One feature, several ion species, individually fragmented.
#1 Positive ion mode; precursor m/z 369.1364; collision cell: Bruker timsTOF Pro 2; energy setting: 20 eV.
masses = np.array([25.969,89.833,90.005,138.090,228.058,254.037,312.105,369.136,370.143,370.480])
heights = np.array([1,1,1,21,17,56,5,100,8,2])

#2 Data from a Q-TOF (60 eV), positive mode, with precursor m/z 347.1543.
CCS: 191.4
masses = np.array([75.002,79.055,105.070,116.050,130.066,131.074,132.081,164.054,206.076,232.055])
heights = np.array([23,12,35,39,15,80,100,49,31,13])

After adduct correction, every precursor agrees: 346.1472 from 369.1364 as [M+Na]+, 346.1470 from 347.1543 as [M+H]+.
Formula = C17H22N4O2S
Fragments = from the [M+Na]+ precursor, 254.037 C11H9N3NaOS+; 228.058 C10H11N3NaS+
Smiles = Cc1cc(C)cc(-c2nnc(NC(=O)NCC3CCC(O)C3)s2)c1
